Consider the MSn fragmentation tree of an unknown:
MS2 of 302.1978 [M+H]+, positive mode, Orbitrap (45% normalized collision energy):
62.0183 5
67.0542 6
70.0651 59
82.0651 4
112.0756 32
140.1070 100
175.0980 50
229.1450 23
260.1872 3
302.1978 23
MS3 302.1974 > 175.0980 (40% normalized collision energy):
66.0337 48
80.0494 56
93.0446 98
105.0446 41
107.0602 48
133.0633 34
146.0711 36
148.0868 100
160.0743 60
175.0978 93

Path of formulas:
C16H24N5O+ -(C7H13NO)-> C9H11N4+
formula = C16H23N5O
smiles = CC(=O)N(C)C1CCN(c2cc(C)nc3cc(C)nn23)CC1
